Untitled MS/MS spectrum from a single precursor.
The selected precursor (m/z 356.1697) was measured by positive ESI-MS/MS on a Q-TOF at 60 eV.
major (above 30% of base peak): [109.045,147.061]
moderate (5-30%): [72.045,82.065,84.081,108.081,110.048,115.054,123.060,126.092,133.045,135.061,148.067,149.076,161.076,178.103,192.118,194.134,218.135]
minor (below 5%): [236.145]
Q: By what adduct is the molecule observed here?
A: [M+H]+
Q: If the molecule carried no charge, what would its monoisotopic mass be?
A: 355.1617
Q: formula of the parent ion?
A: C18H27FNO3S+
Q: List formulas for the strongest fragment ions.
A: 178.103 C11H13FN+; 149.076 C10H10F+; 147.061 C10H8F+; 135.061 C9H8F+; 133.045 C9H6F+; 126.092 C7H12NO+; 109.045 C7H6F+; 84.081 C5H10N+
Q: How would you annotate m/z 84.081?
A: C5H10N+
Q: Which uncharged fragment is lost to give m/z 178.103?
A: C7H14O3S
Q: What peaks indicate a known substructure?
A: 109.045 = fluorobenzyl, 84.081 = tetrahydropyridinium (piperidine type)
Q: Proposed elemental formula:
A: C18H26FNO3S
Q: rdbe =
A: 6
Q: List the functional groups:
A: amide; benzene ring; piperidine; aryl fluoride
Q: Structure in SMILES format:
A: C1CN(C(=O)CS(=O)(=O)C(C)(C)C)CCC1Cc1cccc(F)c1
